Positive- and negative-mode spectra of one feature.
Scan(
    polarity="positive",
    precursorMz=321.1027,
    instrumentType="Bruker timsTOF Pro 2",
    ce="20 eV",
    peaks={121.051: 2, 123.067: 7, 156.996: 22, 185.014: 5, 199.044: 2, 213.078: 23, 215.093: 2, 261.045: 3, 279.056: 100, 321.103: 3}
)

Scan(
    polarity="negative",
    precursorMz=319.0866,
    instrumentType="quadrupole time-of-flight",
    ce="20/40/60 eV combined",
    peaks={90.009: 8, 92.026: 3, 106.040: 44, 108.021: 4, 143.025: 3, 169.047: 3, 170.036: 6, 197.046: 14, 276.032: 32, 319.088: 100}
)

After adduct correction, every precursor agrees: 320.0954 from 321.1027 as [M+H]+, 320.0939 from 319.0866 as [M-H]-.
formula: C14H16N4O3S
fragments: from the [M-H]- precursor, 276.032 C11H8N4O3S-, 106.040 C5H4N3-, 92.026 C4H2N3-, 90.009 C4N3-
smiles: CC(C)Oc1ccc(S(=O)(=O)Nc2nn(C)cc2C#N)cc1
name: N-(4-cyano-1-methyl-1H-pyrazol-3-yl)-4-(propan-2-yloxy)benzene-1-sulfonamide
